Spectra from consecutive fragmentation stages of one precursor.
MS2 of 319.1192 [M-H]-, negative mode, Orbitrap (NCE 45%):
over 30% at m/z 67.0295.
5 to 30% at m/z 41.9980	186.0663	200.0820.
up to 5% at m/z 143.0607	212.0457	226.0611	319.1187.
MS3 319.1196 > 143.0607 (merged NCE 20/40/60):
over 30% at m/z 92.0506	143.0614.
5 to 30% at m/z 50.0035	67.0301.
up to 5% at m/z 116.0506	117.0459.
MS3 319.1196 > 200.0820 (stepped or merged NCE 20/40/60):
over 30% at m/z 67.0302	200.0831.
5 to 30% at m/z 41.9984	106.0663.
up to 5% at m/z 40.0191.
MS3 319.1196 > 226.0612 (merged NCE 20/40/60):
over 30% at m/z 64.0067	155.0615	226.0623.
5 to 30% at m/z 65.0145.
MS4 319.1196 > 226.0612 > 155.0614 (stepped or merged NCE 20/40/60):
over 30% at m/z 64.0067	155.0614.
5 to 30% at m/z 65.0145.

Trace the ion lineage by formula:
C18H15N4O2- -(C7H5NO)-> C11H10N3O-
C18H15N4O2- -(C6H7N)-> C12H8N3O2-
FORMULA	C18H16N4O2
SMILES	Cc1ccc(NC(=O)c2[nH]cnc2C(=O)Nc2ccccc2)cc1
